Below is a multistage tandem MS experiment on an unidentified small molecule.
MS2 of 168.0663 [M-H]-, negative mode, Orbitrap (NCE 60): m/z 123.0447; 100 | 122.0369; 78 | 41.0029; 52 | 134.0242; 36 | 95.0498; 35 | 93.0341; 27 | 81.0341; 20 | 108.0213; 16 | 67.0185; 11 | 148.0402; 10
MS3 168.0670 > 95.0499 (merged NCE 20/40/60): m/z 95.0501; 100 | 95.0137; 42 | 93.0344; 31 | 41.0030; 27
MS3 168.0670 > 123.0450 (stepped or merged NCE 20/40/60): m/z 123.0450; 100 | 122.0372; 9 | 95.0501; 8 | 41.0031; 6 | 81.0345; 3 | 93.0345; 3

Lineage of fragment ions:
C8H10NO3- -(C2H3NO2)-> C6H7O-
C8H10NO3- -(CH3NO)-> C7H7O2-
Formula: C8H11NO3
Class: Phenols / Benzenediols
Np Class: Alkaloids / Tyrosine alkaloids
Name: norepinephrine
Smiles: NCC(O)c1ccc(O)c(O)c1
Reported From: Vicia faba, Portulaca oleracea, Homo sapiens, among others
